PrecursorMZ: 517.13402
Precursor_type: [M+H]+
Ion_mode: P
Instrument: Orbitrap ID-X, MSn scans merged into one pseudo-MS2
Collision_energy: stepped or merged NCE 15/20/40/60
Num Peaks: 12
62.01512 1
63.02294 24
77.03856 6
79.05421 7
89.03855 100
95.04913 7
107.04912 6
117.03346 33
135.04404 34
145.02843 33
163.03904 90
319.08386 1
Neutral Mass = 516.1268
Precursor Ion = C25H25O12+
Fragments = 163.03904 C9H7O3+; 135.04404 C8H7O2+; 89.03855 C7H5+
Diagnostic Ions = 163.03904 = caffeoyl acylium, 77.03856 = phenyl
Formula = C25H24O12
Rdbe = 14
Class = Organic oxygen compounds > Organooxygen compounds > Alcohols and polyols
Np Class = Shikimates and Phenylpropanoids; Phenylpropanoids (C6-C3); Cinnamic acids and derivatives
Groups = carboxylic acid; ester; phenol; alcohol; benzene ring
Smiles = O=C(C=Cc1ccc(O)c(O)c1)OC1CC(OC(=O)C=Cc2ccc(O)c(O)c2)(C(=O)O)CC(O)C1O
Name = Cynarin
